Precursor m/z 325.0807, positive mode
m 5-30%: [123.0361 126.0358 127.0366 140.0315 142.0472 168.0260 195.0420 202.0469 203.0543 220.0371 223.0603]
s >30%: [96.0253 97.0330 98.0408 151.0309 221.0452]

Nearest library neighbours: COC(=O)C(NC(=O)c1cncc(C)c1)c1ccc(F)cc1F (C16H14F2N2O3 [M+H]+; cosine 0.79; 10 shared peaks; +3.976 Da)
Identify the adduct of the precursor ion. [M+H]+
Elemental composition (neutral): C15H11F3N2O3
Major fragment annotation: 168.0260 C8H4F2NO+
Structure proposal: COC(=O)C(NC(=O)c1cncc(F)c1)c1ccc(F)cc1F
Which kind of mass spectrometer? Bruker timsTOF Pro 2
Collision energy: 60 eV
CCS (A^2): 178.4
